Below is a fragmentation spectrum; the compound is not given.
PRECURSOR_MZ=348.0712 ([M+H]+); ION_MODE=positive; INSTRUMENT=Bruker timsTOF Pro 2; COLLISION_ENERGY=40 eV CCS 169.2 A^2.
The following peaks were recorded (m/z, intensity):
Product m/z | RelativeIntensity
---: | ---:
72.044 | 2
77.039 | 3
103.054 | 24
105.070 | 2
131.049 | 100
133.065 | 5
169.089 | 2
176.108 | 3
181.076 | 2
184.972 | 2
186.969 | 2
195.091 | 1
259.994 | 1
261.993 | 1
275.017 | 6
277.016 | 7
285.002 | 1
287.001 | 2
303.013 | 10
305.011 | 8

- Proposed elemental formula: C16H18BrN3O
- Compound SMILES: CN(C)C(=O)c1cccc(CCNc2ccc(Br)cn2)c1
- What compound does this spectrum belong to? 3-{2-[(5-bromopyridin-2-yl)amino]ethyl}-N,N-dimethylbenzamide
